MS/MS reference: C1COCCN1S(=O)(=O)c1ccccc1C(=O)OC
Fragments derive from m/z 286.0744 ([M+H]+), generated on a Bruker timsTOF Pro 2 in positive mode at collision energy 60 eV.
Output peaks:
77.0381 Th / 100 C6H5+ | 79.0532 Th / 3 C6H7+ | 91.0536 Th / 3 C7H7+ | 92.0257 Th / 48 C6H4O+ | 102.0335 Th / 9 | 104.0247 Th / 2 C7H4O+ | 105.0333 Th / 9 C7H5O+ | 120.0210 Th / 5 C7H4O2+ | 120.0451 Th / 3 | 121.0293 Th / 3 C7H5O2+ | 135.0451 Th / 3 C8H7O2+
Ion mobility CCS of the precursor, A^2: 153.3
